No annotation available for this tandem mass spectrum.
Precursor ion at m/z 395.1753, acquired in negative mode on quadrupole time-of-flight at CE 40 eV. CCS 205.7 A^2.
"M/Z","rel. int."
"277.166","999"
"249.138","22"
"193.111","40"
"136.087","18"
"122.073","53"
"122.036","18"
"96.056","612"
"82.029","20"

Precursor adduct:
[M-H]-
Elemental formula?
C18H28N4O4S
Suggested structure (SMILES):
Cc1cc(NC(=O)CN2CCOCC3(CCC3)C2)n(C2CCS(=O)(=O)C2)n1
